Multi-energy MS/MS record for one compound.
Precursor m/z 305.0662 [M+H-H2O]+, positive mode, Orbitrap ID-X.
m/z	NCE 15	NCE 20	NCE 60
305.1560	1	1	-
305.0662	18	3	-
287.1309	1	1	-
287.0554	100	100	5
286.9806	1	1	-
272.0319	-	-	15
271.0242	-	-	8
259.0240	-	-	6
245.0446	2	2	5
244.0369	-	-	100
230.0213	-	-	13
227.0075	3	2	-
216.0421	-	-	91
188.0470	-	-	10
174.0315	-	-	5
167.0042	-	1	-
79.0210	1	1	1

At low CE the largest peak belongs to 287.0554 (C15H11O6+); by high CE, 244.0369 (C13H8O5+) is largest.
1. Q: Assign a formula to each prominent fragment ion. 287.0554 C15H11O6+, 272.0319 C14H8O6+, 244.0369 C13H8O5+, 230.0213 C12H6O5+, 216.0421 C12H8O4+, 188.0470 C11H8O3+
2. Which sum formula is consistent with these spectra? C15H14O8
3. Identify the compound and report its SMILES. c12oc3cc(O)c(O)c(C(=O)OC)c3c(=O)c1COC(C)(O)C2
